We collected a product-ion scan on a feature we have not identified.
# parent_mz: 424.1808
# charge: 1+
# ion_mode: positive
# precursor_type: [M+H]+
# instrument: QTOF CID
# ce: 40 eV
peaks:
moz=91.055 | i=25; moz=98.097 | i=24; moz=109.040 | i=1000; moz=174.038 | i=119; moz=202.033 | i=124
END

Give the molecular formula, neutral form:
C22H25N5O2S
Which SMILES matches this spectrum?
Cn1cc(C(=O)NCC2CCN(C(=O)c3cnc(Cc4ccccc4)s3)CC2)cn1
Name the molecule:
N-{[1-(2-benzyl-1,3-thiazole-5-carbonyl)piperidin-4-yl]methyl}-1-methyl-1H-pyrazole-4-carboxamide
